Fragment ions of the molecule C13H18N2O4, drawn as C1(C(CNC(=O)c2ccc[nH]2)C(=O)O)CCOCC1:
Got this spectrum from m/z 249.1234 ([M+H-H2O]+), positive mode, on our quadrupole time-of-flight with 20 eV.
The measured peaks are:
S >30%: m/z 94.0292 [C5H4NO+]
M 5-30%: m/z 83.0499 [C5H7O+]; 95.0495 [C6H7O+]; 123.0565 [C6H7N2O+]; 139.0756 [C8H11O2+]; 156.1024 [C8H14NO2+]
